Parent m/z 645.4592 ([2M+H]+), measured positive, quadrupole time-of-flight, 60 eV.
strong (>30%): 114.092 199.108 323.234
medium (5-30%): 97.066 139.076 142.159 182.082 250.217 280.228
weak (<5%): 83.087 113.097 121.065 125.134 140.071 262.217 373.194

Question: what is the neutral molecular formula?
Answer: C18H30N2O3
Question: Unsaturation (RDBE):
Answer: 5
Question: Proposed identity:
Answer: 3-[(2,3-dimethylcyclohexyl)methyl]-6-(oxan-4-yl)-1,3-diazinane-2,4-dione
Question: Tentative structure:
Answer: CC1CCCC(CN2C(=O)CC(C3CCOCC3)NC2=O)C1C
